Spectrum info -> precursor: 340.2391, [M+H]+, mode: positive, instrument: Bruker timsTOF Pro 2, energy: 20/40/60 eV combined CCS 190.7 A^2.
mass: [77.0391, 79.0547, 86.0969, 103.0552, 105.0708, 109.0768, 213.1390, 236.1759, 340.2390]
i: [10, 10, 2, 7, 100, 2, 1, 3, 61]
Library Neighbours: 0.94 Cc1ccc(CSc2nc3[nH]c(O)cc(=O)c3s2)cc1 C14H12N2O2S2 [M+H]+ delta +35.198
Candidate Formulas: C21H29N3O (+2.2 ppm), C19H34NO2P (-2.6 ppm), C11H30FN9S (-3.1 ppm), C17H35ClFNO2 (-6.5 ppm), C18H33N3OS (-7.7 ppm); 17 CHNOPSFCl formulas within 10 ppm
Formula: C21H29N3O
Precursor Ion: C21H30N3O+
Fragments: 236.1759 C13H22N3O+, 105.0708 C8H9+, 103.0552 C8H7+, 79.0547 C6H7+, 77.0391 C6H5+
Smiles: Cc1ccc(Cn2nc(C)c(CCC(=O)N3CCCCC3)c2C)cc1
